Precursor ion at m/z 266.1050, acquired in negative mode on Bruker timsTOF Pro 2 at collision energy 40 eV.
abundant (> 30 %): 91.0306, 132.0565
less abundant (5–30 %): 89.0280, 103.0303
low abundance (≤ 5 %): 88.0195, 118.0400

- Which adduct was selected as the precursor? [M-H]-
- Monoisotopic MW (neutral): 267.1120
- Ion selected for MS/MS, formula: C14H12N5O-
- What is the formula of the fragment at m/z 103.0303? C6H3N2-
- Going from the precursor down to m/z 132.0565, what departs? C7H6N2O
- What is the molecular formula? C14H13N5O
- Double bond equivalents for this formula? 11
- Tentative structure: Cc1cncc(NC(=O)c2ccc3nnc(C)n3c2)c1
